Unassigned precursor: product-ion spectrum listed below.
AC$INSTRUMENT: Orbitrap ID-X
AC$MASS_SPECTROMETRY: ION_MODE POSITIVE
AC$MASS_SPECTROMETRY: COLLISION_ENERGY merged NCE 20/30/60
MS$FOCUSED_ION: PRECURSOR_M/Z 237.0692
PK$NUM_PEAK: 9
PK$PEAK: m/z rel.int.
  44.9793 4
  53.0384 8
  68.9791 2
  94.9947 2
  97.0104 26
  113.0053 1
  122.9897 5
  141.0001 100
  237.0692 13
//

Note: [M+H]+ assumed; M = 237.0692 - 1.0073 = 236.0619 Da.
Filtering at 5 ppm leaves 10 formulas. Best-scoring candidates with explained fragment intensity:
C11H12N2O2S -0.1 ppm, 100%
C6H13ClN6S +3.5 ppm, 33%
C8H13FN2O3S -4.9 ppm, 96%
Best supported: C11H12N2O2S, mass error -0.1 ppm, RDBE 7.
Subformula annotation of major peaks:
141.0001 C6H5O2S+, loss of C5H8N2
122.9897 C6H3OS+, loss of C5H10N2O
97.0104 C5H5S+, loss of C6H8N2O2
Putative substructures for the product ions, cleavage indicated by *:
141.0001 *Cc1csc(C(=O)O)c1
122.9897 *Cc1csc(C(*)=O)c1
97.0104 *Cc1csc(*)c1
To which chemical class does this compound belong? Thiophene carboxylic acids and derivatives
ID: Cc1cc(C)n(Cc2csc(C(=O)O)c2)n1  FORMULA: C11H12N2O2S
